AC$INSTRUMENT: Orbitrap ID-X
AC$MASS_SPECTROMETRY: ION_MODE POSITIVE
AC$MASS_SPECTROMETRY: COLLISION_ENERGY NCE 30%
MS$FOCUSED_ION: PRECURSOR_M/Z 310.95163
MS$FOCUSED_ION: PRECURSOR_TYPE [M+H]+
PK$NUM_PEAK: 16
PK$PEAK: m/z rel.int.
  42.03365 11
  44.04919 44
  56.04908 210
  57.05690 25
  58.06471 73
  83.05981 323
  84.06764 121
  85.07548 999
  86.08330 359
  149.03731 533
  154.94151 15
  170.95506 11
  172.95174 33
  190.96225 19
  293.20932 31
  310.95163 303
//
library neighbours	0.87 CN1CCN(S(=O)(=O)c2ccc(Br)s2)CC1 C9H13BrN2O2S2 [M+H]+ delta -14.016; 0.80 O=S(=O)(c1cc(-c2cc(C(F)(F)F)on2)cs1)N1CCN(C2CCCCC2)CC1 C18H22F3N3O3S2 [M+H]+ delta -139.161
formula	C8H11BrN2O2S2
precursor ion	C8H12BrN2O2S2+
groups	secondary amine, sulfonamide, piperazine, thiophene, aryl bromide
smiles	O=S(=O)(c1ccc(Br)s1)N1CCNCC1
